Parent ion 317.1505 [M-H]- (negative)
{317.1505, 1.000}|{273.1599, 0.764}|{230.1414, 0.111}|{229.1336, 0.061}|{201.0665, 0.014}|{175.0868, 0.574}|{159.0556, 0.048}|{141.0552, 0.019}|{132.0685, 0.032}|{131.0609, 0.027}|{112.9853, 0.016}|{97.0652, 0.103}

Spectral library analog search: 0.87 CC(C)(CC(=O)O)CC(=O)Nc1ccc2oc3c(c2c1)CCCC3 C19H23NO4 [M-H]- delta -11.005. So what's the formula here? C17H22N2O4. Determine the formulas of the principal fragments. 273.1599 C16H21N2O2-; 175.0868 C10H11N2O-; 97.0652 C6H9O-. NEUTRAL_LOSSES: CO2 (carbon dioxide) to 273.1599. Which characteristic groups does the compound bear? carboxylic acid, amide, benzene ring. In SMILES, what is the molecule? CC(=O)N1CCc2cc(NC(=O)CC(C)(C)CC(=O)O)ccc21. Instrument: Orbitrap ID-X. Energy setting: NCE 20/45/60 merged.
